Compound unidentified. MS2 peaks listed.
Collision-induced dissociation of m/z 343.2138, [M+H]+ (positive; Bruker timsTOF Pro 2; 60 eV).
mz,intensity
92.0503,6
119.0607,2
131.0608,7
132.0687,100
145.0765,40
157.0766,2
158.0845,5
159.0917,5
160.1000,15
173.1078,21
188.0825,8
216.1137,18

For [M+H]+ the neutral molecule weighs 343.2138 - 1.0073 = 342.2065.
There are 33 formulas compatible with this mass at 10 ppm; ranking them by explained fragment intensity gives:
C19H26N4O2 +2.8 ppm, 95%
C12H23FN10O +7.3 ppm, 86%
C14H24F2N8 -7.8 ppm, 86%
C24H26N2 -9.0 ppm, 84%
Most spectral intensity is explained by C19H26N4O2; it sits at +2.8 ppm with RDBE 9.
The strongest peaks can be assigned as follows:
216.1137 C12H14N3O+, loss of C7H13NO
188.0825 C10H10N3O+, loss of C9H17NO
173.1078 C11H13N2+, loss of C8H14N2O2
160.1000 C10H12N2+, loss of C9H15N2O2
145.0765 C9H9N2+, loss of C10H18N2O2
132.0687 C8H8N2+, loss of C11H19N2O2
131.0608 C8H7N2+, loss of C11H20N2O2
Fragment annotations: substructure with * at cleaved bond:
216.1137 *C(=O)NCCc1nc2ccccc2n1CC
188.0825 *C(=O)NCCc1nc2ccccc2n1*
173.1078 *CCc1nc2ccccc2n1CC
160.1000 *Cc1nc2ccccc2n1CC
The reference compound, CCn1c(CCNC(=O)N2CCC3(CCO3)CC2)nc2ccccc21, has the formula C19H26N4O2.
